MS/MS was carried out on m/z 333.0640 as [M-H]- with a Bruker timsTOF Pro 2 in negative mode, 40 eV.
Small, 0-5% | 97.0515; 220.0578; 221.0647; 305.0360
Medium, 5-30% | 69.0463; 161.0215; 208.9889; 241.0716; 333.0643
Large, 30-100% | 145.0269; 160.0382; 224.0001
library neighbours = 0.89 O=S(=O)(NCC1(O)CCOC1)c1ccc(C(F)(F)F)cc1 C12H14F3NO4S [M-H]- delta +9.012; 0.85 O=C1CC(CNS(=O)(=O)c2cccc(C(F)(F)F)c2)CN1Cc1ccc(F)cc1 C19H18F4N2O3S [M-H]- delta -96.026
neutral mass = 334.0711
candidate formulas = C12H13F3N4O2S (+0.4 ppm), C12H25Cl2O2PS (+6.8 ppm), C19H14ClF3 (-7.0 ppm), C13H12FN6O2P (-9.2 ppm); 98 CHNOPSFCl formulas within 10 ppm
formula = C12H13F3N4O2S
fragments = 224.0001 C7H5F3NO2S-, 208.9889 C7H4F3O2S-, 145.0269 C7H4F3-
rdbe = 7
smiles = CCn1cnnc1CNS(=O)(=O)c1ccc(C(F)(F)F)cc1
name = N-[(4-ethyl-4H-1,2,4-triazol-3-yl)methyl]-4-(trifluoromethyl)benzene-1-sulfonamide
